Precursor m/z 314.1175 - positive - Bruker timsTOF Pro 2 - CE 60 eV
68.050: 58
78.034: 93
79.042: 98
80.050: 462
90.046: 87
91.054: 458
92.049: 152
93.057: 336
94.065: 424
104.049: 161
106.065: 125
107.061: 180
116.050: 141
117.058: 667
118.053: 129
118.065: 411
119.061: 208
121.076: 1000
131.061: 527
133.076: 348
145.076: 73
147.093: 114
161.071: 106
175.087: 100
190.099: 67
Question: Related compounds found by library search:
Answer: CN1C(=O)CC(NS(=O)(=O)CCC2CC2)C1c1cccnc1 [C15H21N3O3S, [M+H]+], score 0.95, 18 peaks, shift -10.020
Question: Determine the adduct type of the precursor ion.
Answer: [M+H]+
Question: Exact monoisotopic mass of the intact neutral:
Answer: 313.1096
Question: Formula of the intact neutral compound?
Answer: C13H19N3O4S
Question: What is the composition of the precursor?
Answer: C13H20N3O4S+
Question: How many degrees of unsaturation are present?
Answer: 6
Question: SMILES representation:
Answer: COCCS(=O)(=O)NC1CC(=O)N(C)C1c1cccnc1
